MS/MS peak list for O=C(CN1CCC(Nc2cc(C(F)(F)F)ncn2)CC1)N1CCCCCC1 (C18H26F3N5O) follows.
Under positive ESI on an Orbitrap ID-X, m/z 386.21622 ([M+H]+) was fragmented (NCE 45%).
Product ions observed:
Strong (over 30%):
216.07430 [C9H9F3N3+],259.11647 [C11H14F3N4+]
Medium (5 to 30%):
44.04931 [C2H6N+],96.08042 [C6H10N+]
Weak (up to 5%):
98.09611 [C6H12N+],386.21618 [C18H27F3N5O+]
